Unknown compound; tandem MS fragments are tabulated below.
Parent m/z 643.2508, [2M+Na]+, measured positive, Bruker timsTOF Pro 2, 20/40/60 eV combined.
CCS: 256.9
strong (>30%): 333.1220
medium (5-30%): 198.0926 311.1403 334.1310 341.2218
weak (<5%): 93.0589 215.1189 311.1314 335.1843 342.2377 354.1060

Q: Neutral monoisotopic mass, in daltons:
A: 310.1317
Q: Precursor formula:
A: C36H36N4NaO6+
Q: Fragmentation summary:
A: 333.1220 C18H18N2NaO3+
Q: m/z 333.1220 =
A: C18H18N2NaO3+
Q: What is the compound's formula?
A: C18H18N2O3
Q: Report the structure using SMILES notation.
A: CCN(Cc1ccco1)C(=O)Cn1ccc(=O)c2ccccc21
